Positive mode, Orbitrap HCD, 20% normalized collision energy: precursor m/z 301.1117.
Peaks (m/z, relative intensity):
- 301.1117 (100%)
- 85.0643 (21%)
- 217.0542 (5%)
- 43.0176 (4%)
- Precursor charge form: [M+H]+
- MolecularFormula: C15H16N4OS
- Which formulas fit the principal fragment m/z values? 217.0542 C10H9N4S+; 85.0643 C5H9O+; 43.0176 C2H3O+
- Any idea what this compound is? 2-[4-(oxolan-2-ylmethylamino)quinazolin-2-yl]sulfanylacetonitrile
- Putative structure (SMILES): N#CCSc1nc(NCC2CCCO2)c2ccccc2n1
